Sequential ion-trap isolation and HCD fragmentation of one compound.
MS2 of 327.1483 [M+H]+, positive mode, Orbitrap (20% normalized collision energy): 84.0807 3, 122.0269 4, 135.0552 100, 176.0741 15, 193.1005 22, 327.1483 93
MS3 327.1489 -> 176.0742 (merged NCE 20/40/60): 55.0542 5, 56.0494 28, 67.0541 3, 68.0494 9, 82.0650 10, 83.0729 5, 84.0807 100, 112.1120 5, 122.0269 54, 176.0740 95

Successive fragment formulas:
C14H23N4O3S+ -(C7H9N3O)-> C7H14NO2S+
Assigned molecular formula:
C14H22N4O3S
Candidate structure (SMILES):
CCc1ncncc1C(=O)NC1CCN(S(=O)(=O)CC)CC1
